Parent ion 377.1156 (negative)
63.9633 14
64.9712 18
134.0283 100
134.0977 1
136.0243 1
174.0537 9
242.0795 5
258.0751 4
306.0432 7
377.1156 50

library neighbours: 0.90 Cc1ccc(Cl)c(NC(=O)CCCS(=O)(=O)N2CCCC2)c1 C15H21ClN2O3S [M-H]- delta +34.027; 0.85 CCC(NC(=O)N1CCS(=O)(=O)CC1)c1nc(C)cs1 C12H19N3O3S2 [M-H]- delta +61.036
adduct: [M-H]-
candidate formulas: C16H21F3N2O3S (+1.0 ppm), C20H23ClO5 (-1.4 ppm), C11H16F6N6O2 (-2.7 ppm), C21H21ClF2O2 (+8.1 ppm), C21H21F3OS (-9.6 ppm); 139 CHNOPSFCl formulas within 10 ppm
formula: C16H21F3N2O3S
smiles: Cc1cc(NC(=O)CCCS(=O)(=O)N2CCCC2)cc(C(F)(F)F)c1
instrument: Bruker timsTOF Pro 2
collision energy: 20/40/60 eV combined
ccs: 181.0
